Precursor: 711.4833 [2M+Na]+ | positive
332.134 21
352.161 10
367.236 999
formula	C21H32N2O2
rdbe	7
instrument	Bruker timsTOF Pro 2
collision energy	40 eV
ccs	264.6
